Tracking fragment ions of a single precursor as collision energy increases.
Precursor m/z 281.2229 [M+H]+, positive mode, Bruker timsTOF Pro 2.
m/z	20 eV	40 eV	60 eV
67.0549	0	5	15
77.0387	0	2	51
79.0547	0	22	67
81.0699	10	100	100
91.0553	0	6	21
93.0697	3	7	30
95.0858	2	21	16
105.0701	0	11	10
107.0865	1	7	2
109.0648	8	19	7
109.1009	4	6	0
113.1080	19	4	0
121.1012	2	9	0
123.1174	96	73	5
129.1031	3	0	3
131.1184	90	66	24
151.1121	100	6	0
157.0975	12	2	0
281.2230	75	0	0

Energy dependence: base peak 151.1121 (C10H15O+) at low CE -> 81.0699 (C6H9+) at high CE.
{"fragments": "157.0975 C7H13N2O2+, 151.1121 C10H15O+, 131.1184 C6H15N2O+, 123.1174 C9H15+, 113.1080 C6H13N2+, 109.0648 C7H9O+, 105.0701 C8H9+, 95.0858 C7H11+", "formula": "C16H28N2O2", "smiles": "CC(C)=CC1C(C(=O)N2CCN(CCO)CC2)C1(C)C"}
